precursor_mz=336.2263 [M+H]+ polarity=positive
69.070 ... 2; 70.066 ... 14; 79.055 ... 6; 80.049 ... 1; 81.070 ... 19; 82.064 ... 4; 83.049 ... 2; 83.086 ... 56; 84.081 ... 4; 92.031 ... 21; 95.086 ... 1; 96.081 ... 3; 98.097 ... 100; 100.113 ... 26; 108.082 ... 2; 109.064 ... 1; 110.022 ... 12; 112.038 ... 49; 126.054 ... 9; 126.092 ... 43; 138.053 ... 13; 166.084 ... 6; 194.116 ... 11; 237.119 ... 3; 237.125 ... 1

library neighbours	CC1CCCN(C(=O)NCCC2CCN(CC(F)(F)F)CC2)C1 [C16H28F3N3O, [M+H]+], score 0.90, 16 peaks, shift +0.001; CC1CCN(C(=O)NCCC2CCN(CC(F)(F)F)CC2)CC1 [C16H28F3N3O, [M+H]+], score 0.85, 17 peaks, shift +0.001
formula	C16H28F3N3O
fragments	112.038 C3H5F3N+; 98.097 C6H12N+; 83.086 C6H11+
groups	tertiary amine, urea, piperidine, trifluoromethyl
smiles	CC1CCCCN1C(=O)NCCC1CCN(CC(F)(F)F)CC1
instrument	Bruker timsTOF Pro 2
collision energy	60 eV
ccs	172.5
